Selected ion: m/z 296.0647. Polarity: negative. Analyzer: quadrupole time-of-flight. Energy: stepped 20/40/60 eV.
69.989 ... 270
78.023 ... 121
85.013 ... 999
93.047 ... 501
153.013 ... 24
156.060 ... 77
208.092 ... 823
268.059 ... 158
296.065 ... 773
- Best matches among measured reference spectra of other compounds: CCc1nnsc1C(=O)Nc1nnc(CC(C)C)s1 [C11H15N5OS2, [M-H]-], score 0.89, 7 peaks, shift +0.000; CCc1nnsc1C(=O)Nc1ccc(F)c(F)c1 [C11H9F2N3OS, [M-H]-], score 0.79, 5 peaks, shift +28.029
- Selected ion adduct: [M-H]-
- Neutral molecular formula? C11H15N5OS2
- Which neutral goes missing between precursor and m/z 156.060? C5H4N2OS
- Which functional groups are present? amide
- Deduced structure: CCc1nnsc1C(=O)Nc1nnc(C(C)(C)C)s1
